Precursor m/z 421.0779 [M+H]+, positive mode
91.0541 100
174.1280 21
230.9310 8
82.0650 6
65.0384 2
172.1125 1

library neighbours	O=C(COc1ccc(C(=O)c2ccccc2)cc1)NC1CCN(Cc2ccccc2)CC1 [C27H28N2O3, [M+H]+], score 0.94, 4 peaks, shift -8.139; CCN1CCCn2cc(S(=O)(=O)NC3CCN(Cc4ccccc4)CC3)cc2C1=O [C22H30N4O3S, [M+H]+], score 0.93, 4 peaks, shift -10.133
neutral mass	420.0699
formula	C19H21IN2O
diagnostic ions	91.0541 = benzyl/tropylium
groups	amide; tertiary amine; benzene ring; piperidine
smiles	c1cc(I)ccc1C(=O)NC1CCN(Cc2ccccc2)CC1
name	4-IBP
instrument	Orbitrap ID-X
collision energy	45% (normalized)
